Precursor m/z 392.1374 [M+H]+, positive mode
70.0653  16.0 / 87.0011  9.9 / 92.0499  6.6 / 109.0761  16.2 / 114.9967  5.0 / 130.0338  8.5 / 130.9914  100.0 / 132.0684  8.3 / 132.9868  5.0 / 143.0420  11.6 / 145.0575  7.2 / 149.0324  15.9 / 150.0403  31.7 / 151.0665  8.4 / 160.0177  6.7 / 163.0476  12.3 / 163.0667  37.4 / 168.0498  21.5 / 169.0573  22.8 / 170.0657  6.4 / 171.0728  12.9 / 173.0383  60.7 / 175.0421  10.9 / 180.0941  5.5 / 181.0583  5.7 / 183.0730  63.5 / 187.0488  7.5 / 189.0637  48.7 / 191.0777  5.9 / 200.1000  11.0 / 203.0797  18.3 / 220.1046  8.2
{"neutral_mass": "391.1290", "formula": "C15H20F3N5O2S", "fragments": "189.0637 C8H8F3N2+; 183.0730 C9H9F2N2+; 130.9914 C3H3N2O2S+", "rdbe": "7", "smiles": "CC(C)n1cnc(S(=O)(=O)NCC2CCc3nc(C(F)(F)F)cn3C2)c1", "instrument": "Bruker timsTOF Pro 2", "collision_energy": "60 eV", "ccs": "186.1"}
